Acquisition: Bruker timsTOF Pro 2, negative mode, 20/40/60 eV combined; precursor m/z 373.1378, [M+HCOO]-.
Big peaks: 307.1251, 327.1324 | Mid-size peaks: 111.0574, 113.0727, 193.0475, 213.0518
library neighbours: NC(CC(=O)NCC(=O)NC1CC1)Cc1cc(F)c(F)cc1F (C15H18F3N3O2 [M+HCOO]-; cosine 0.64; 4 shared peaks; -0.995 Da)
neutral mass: 328.1399
formula: C16H19F3N2O2
fragments: 327.1324 C16H18F3N2O2-; 307.1251 C16H17F2N2O2-; 193.0475 C11H7F2O-; 113.0727 C5H9N2O-
smiles: CC(CC(=O)N1CCC(C(N)=O)C1)c1ccc(C(F)(F)F)cc1
